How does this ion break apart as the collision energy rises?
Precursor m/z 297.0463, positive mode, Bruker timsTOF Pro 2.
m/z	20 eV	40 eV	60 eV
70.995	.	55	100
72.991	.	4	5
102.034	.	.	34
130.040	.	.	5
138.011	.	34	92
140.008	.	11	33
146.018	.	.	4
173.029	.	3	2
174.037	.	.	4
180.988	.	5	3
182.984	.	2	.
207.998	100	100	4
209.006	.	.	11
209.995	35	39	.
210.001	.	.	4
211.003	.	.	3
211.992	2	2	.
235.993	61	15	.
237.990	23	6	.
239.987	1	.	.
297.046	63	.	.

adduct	[M+H]+
fragments	235.993 C11H7ClNOS+, 207.998 C10H7ClNS+
formula	C13H13ClN2O2S
smiles	c1(CC(=O)N(C)OC)csc(-c2ccccc2Cl)n1
name	2-[2-(2-chlorophenyl)-1,3-thiazol-4-yl]-N-methoxy-N-methylacetamide
